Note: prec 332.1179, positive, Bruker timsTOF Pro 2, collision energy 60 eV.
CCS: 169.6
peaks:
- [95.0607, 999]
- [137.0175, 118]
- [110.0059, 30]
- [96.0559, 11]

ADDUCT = [M+H]+
CANDIDATE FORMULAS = C15H17N5O2S (+1.0 ppm), C10H20F3N5S2 (-1.8 ppm), C11H23ClFN3O3S (-8.0 ppm), C8H17F3N7O2P (-8.2 ppm), C10H15F2N9S (-10.0 ppm); 57 CHNOPSFCl formulas within 10 ppm
FORMULA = C15H17N5O2S
FRAGMENTS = 137.0175 C6H5N2S+; 95.0607 C5H7N2+
RDBE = 10
GROUPS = tertiary amine, morpholine, thiophene, pyrazole
SMILES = Cn1cc(CN2CCOCC2c2nc(-c3cccs3)no2)cn1
